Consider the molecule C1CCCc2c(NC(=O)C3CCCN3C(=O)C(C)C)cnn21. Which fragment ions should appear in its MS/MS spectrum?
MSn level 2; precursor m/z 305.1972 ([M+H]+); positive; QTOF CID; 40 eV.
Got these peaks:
intense, > 30 %	70.065 [C4H8N+]
moderate, 5–30 %	138.104 [C7H12N3+],140.107 [C8H14NO+]
faint, ≤ 5 %	121.076 [C7H9N2+],164.083 [C8H10N3O+],235.155 [C12H19N4O+]
